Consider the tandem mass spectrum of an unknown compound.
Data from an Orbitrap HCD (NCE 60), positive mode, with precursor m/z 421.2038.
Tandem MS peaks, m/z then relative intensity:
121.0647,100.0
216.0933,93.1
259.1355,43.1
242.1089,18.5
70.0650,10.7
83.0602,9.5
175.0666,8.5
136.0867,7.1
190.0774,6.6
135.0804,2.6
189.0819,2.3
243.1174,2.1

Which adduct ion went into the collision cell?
[M+H]+
What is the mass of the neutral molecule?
420.1962
What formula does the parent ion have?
C24H26FN4O2+
Which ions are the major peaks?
259.1355 C14H16FN4+; 242.1089 C14H13FN3+; 216.0933 C12H11FN3+; 175.0666 C10H8FN2+; 136.0867 C7H10N3+; 121.0647 C8H9O+; 83.0602 C4H7N2+; 70.0650 C4H8N+
m/z 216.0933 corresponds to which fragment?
C12H11FN3+
m/z 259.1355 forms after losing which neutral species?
C10H10O2
Are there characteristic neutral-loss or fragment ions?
121.0647 = methoxybenzyl
Predicted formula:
C24H25FN4O2
From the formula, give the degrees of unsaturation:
14
Does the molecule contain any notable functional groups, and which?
amide, methoxy, benzene ring, piperazine, aryl fluoride
Putative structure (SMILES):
COc1ccc(CCC(=O)N2CCN(c3ccc(-c4ccc(F)cc4)nn3)CC2)cc1
